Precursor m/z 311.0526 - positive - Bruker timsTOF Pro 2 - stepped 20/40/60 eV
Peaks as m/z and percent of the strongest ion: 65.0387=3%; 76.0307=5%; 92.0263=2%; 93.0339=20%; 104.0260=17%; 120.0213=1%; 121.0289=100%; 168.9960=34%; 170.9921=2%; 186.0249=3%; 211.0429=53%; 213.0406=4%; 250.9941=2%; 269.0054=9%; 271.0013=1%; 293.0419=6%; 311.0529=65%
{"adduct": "[M+H]+", "neutral_mass": "310.0446", "precursor_ion": "C13H15N2O3S2+", "fragments": "293.0419 C13H13N2O2S2+; 269.0054 C10H9N2O3S2+; 211.0429 C10H11O3S+; 168.9960 C7H5O3S+; 104.0260 C7H4O+; 76.0307 C6H4+", "neutral_losses": "H2O (water) to 293.0419; C3H6 (propene) to 269.0054", "formula": "C13H14N2O3S2", "rdbe": "8", "groups": "amide; sulfone; benzene ring; thiazole", "smiles": "c1cc(S(=O)(=O)C(C)C)ccc1C(=O)Nc1nccs1"}
